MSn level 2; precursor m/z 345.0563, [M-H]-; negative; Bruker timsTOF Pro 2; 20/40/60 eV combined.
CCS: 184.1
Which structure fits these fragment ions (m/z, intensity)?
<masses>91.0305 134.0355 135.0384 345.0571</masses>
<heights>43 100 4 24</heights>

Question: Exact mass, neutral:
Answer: 346.0633
Question: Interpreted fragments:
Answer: 134.0355 C6H4N3O-; 91.0305 C5H3N2-
Question: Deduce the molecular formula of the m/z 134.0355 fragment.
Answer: C6H4N3O-
Question: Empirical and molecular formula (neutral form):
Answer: C16H12ClFN4O2
Question: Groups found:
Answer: amide, lactam, nitrile, benzene ring, aryl fluoride, aryl chloride
Question: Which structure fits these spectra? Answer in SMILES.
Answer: N#Cc1c[nH]c(C(=O)NC2CC(=O)N(c3ccc(Cl)c(F)c3)C2)c1
